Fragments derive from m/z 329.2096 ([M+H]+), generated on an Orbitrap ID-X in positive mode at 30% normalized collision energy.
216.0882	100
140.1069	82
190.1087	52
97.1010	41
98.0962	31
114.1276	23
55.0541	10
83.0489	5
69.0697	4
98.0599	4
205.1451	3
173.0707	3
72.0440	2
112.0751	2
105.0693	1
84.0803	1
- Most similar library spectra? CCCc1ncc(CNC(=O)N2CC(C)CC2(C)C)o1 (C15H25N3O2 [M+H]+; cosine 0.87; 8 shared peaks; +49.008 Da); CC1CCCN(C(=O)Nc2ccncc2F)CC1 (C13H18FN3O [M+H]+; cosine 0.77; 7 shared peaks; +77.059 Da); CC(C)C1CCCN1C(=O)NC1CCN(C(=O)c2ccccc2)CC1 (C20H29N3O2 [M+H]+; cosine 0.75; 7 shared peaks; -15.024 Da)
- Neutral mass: 328.2012
- Deduce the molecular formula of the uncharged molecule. C17H24N6O
- Peak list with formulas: 216.0882 C10H10N5O+; 190.1087 C9H12N5+; 140.1069 C8H14NO+
- Detected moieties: urea, pyrrolidine, pyrazole, pyrimidine
- Inferred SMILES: Cc1cc(C)nc(-n2nccc2NC(=O)N2CC(C)CC2(C)C)n1
